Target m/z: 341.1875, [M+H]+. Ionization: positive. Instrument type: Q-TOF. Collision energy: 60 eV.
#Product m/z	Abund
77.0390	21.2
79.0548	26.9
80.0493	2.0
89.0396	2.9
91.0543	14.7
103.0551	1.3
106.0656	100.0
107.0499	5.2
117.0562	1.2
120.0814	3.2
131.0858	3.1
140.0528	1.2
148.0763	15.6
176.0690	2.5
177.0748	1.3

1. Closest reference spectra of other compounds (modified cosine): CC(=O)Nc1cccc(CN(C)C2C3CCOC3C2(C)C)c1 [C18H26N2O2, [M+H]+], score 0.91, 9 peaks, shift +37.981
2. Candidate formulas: C19H29ClO3 (-0.9 ppm), C20H24N2O3 (+4.5 ppm), C10H22F2N8O3 (+5.7 ppm), C17H25F5O (-6.9 ppm); 40 CHNOPSFCl formulas within 10 ppm
3. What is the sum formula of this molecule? C20H24N2O3
4. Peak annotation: 148.0763 C9H10NO+; 131.0858 C10H11+; 120.0814 C8H10N+; 106.0656 C7H8N+; 91.0543 C7H7+; 79.0548 C6H7+; 77.0390 C6H5+
5. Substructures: amide; alcohol; benzene ring
6. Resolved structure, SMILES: CC(=O)Nc1ccc(C)c(C(=O)NC(C)C(O)Cc2ccccc2)c1
7. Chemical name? 5-acetamido-N-(3-hydroxy-4-phenylbutan-2-yl)-2-methylbenzamide
